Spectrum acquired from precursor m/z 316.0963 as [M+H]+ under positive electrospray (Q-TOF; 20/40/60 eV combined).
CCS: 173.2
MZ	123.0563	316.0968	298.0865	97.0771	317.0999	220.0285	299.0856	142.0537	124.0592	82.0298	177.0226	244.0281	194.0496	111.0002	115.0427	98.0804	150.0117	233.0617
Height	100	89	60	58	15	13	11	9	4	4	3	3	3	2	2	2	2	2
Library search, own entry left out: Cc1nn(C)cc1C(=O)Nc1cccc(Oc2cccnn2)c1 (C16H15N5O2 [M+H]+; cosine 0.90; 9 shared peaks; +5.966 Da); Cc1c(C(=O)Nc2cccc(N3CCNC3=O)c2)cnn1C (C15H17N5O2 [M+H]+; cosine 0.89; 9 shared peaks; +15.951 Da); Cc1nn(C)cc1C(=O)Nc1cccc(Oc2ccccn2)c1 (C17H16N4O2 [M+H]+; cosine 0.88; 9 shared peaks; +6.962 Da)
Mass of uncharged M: 315.0887
Formula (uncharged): C15H14ClN5O
Which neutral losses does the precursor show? H2O (water) to 298.0865
Please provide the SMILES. Cc1c(C(=O)Nc2ccn(-c3ccccc3Cl)n2)cnn1C
Identify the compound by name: N-[1-(2-chlorophenyl)-1H-pyrazol-3-yl]-1,5-dimethyl-1H-pyrazole-4-carboxamide
